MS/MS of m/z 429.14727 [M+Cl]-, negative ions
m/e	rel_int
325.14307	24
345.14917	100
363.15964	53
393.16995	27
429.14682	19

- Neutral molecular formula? C21H27FO6
- What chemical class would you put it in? Hydroxysteroids
- Best-matching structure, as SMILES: C1CC2=CC(=O)C=CC2(C)C2(F)C(O)CC3(C)C(CC(O)C3(O)C(=O)CO)C12
- Compound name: triamcinolone
- Instrument: Orbitrap ID-X
- CE: NCE 20
